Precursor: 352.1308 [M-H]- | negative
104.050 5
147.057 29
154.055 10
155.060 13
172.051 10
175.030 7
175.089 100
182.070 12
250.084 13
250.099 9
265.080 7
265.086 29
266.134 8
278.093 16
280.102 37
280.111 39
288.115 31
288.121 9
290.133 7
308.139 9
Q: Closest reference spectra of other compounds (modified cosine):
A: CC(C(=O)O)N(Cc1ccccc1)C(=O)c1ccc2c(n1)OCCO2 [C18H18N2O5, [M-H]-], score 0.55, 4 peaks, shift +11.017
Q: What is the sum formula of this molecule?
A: C19H19N3O4
Q: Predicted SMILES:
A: CN1CCC(=O)Nc2cc(C(=O)NCc3ccc(C(=O)O)cc3)ccc21
Q: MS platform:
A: Bruker timsTOF Pro 2
Q: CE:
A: 40 eV
Q: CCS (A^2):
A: 203.0
